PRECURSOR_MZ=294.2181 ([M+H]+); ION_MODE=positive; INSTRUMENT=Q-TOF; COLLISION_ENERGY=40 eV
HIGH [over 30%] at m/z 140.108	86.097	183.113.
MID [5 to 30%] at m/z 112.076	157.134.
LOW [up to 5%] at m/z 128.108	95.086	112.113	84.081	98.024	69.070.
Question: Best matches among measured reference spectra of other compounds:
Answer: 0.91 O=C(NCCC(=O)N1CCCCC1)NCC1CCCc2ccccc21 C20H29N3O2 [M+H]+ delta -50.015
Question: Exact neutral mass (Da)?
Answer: 293.2103
Question: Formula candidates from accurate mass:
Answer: C16H27N3O2 (+1.7 ppm), C13H28FN3O3 (-2.2 ppm), C15H32ClNO2 (-4.5 ppm), C11H28ClN7 (+4.6 ppm), C9H24FN9O (+7.0 ppm); 8 CHNOPSFCl formulas within 10 ppm
Question: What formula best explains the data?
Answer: C16H27N3O2
Question: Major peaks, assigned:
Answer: 183.113 C9H15N2O2+, 157.134 C8H17N2O+, 140.108 C8H14NO+, 128.108 C7H14NO+, 112.076 C6H10NO+, 95.086 C7H11+, 86.097 C5H12N+
Question: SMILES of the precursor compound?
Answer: O=C(NCCC(=O)N1CCCCC1)NCCC1=CCCC1
